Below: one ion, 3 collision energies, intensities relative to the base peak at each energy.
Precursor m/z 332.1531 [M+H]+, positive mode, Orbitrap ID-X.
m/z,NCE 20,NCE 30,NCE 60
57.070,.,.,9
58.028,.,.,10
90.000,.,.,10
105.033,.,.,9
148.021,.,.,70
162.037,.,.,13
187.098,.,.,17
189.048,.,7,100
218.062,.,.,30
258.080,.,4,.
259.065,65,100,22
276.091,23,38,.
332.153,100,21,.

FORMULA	C16H21N5OS
SMILES	CC(C)(C)NC(=O)CSc1nnc2n1CCN2c1ccccc1
